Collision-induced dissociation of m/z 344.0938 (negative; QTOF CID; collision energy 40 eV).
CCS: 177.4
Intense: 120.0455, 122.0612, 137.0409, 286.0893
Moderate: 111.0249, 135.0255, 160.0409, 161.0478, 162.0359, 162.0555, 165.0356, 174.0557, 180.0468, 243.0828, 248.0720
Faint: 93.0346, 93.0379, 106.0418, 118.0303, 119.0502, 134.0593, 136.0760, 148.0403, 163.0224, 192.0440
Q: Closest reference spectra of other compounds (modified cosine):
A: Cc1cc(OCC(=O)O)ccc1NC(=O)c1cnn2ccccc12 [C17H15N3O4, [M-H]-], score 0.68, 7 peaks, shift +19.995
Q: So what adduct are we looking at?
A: [M-H]-
Q: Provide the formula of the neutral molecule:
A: C18H16FNO5
Q: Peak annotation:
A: 137.0409 C8H6FO-; 122.0612 C7H8NO-; 120.0455 C7H6NO-
Q: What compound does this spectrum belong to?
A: 2-(3-{[(7-fluoro-2,3-dihydro-1-benzofuran-2-yl)formamido]methyl}phenoxy)acetic acid
Q: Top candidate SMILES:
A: O=C(O)COc1cccc(CNC(=O)C2Cc3cccc(F)c3O2)c1
